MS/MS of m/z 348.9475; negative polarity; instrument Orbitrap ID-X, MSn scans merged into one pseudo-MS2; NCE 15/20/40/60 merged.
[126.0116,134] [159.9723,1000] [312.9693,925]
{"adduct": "[M+Cl]-", "formula": "C13H9Cl3N2O", "fragments": "312.9693 C13H8Cl3N2O-, 159.9723 C6H4Cl2N-, 126.0116 C6H5ClN-", "neutral_losses": "ClH (hydrogen chloride) to 312.9693", "rdbe": "9", "groups": "urea, benzene ring, aryl chloride", "smiles": "O=C(Nc1ccc(Cl)cc1)Nc1ccc(Cl)c(Cl)c1", "name": "Triclocarban"}
